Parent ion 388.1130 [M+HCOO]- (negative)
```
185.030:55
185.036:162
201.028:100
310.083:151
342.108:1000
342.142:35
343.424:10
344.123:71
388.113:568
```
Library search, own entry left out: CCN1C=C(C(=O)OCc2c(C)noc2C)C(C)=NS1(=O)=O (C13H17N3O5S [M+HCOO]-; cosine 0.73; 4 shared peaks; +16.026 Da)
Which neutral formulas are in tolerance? C15H16F3N3O3 (+1.2 ppm), C14H27Cl2NO2S (+2.5 ppm), C13H27ClNO3PS (+3.0 ppm), C11H21NO11 (+9.7 ppm); 71 CHNOPSFCl formulas within 10 ppm
What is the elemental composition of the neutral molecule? C15H16F3N3O3
Precursor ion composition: C16H17F3N3O5-
Can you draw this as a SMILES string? COC1CC(CO)N(C(=O)c2ccc3nc(C(F)(F)F)cn3c2)C1
Instrument: Bruker timsTOF Pro 2
Which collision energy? 20/40/60 eV combined
CCS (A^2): 195.9
